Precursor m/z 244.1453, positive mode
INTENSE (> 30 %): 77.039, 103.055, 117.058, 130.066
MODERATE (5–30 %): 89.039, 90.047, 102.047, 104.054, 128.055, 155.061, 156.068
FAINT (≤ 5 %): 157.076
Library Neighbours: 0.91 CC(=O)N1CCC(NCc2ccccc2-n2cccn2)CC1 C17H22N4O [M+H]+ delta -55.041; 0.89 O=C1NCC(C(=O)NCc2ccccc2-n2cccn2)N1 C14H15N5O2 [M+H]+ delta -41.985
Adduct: [M+H]+
Neutral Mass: 243.1372
Candidate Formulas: C6H19ClFN7 (+2.4 ppm), C14H17N3O (+3.5 ppm), C13H22ClNO (-4.0 ppm), C9H17F4N3 (+8.9 ppm); 8 CHNOPSFCl formulas within 10 ppm
Formula: C14H17N3O
Fragments: 130.066 C9H8N+; 103.055 C8H7+; 77.039 C6H5+
Smiles: c1ccc(-n2cccn2)c(CNC2CCOC2)c1
Instrument: Bruker timsTOF Pro 2
Collision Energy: 60 eV
